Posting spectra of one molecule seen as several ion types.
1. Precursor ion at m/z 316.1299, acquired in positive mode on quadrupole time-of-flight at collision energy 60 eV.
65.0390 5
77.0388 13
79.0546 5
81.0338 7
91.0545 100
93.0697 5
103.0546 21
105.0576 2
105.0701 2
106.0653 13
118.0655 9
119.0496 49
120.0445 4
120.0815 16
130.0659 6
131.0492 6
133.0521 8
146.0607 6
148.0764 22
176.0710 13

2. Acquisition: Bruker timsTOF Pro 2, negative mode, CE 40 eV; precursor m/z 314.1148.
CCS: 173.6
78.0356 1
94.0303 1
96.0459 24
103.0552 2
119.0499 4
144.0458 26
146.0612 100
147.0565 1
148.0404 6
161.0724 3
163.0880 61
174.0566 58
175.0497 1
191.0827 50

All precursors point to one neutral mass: 315.1226 from 316.1299 as [M+H]+, 315.1221 from 314.1148 as [M-H]-.
- Which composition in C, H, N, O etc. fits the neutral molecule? C16H17N3O4
- Note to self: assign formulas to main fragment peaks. from the [M+H]+ precursor, 148.0764 C9H10NO+, 120.0815 C8H10N+, 119.0496 C8H7O+, 103.0546 C8H7+, 91.0545 C7H7+
- Give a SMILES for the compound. CC(NC(=O)NCc1ccco1)c1ccc2c(c1)NC(=O)CO2
